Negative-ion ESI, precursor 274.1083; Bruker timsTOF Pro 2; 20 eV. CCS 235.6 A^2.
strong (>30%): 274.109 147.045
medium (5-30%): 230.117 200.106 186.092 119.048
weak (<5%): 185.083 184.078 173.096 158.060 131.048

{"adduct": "[M-H]-", "formula": "C15H17NO4", "smiles": "N1(Cc2coc3ccccc23)CCOC(CC(=O)O)C1"}
